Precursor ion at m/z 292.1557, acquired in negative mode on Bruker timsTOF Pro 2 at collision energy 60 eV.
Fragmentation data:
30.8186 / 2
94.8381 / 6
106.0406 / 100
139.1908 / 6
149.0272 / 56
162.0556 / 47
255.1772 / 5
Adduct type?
[M-H]-
Which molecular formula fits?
C16H23NO4
How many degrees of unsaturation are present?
6
SMILES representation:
CC(CO)(CO)NC(=O)c1cccc(OC2CCCC2)c1
